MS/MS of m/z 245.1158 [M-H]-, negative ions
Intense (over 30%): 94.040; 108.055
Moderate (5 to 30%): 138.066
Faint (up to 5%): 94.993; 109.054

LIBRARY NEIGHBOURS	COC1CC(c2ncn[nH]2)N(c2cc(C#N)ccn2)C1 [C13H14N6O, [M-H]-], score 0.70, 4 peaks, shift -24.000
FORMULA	C11H14N6O
NAME	N-{[(2S,3S)-2-(1H-1,2,4-triazol-5-yl)oxolan-3-yl]methyl}pyrazin-2-amine
SMILES	c1cnc(NCC2CCOC2c2ncn[nH]2)cn1
INSTRUMENT	Bruker timsTOF Pro 2
COLLISION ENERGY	40 eV
CCS	164.1
